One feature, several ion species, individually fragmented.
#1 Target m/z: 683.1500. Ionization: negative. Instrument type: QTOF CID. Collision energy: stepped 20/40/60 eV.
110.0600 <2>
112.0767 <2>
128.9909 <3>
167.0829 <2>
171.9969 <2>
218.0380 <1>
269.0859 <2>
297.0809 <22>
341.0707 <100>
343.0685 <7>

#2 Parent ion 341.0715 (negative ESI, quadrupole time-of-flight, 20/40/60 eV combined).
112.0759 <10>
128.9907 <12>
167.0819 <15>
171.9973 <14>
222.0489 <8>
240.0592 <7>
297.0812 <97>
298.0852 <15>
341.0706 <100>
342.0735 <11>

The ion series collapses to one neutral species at 342.0786 from 683.1500 as [2M-H]-, 342.0788 from 341.0715 as [M-H]-.
Q: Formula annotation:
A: C15H16ClFN2O4
Q: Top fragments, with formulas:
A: from the [M-H]- precursor, 297.0812 C14H15ClFN2O2-; 171.9973 C7H4ClFNO-; 167.0819 C8H11N2O2-; 128.9907 C6H3ClF-; 112.0759 C6H10NO-
Q: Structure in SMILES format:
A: CNC(=O)C1CCC(C(=O)O)N(C(=O)c2cc(F)cc(Cl)c2)C1
Q: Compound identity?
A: (2S,5S)-1-(3-chloro-5-fluorobenzoyl)-5-(methylcarbamoyl)piperidine-2-carboxylic acid
